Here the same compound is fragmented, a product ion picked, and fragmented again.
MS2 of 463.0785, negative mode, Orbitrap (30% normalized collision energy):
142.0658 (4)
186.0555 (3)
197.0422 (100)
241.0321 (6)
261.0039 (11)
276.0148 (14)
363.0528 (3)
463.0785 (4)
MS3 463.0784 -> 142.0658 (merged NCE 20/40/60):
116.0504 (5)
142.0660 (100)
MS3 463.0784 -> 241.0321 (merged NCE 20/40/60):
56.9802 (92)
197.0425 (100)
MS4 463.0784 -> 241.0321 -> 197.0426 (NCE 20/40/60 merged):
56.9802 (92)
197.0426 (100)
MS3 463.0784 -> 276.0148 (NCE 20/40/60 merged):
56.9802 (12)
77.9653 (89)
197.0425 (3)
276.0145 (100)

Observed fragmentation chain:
C24H19N2O4S2- -(C14H11NO4S2)-> C10H8N-
C24H19N2O4S2- -(C11H9NO2)-> C13H10NO2S2-
1. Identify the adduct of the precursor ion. [M-H]-
2. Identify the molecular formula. C24H20N2O4S2
3. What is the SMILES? c1cc(C)ccc1C#Cc1ccc(S(=O)(=O)NC(Cc2c[nH]c3ccccc23)C(=O)O)s1
